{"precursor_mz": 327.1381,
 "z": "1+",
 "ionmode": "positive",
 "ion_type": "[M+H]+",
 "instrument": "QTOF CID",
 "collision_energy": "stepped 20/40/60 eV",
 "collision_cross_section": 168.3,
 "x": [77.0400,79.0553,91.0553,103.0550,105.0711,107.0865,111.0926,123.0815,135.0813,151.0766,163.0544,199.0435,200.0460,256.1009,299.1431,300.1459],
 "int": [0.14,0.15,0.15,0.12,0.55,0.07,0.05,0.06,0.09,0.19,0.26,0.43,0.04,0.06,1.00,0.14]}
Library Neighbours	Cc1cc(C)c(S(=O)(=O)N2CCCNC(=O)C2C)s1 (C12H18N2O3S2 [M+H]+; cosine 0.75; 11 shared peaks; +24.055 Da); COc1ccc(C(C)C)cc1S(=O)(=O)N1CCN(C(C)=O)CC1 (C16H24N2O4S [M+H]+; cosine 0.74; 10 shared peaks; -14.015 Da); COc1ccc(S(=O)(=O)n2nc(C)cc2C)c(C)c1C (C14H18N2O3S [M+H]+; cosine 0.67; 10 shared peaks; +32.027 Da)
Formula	C15H22N2O4S
Precursor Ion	C15H23N2O4S+
Neutral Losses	CO (carbon monoxide) to 299.1431
Groups	lactam; methoxy; sulfonamide; benzene ring
Smiles	COc1cc(C)cc(C)c1S(=O)(=O)N1CCCNC(=O)C1C
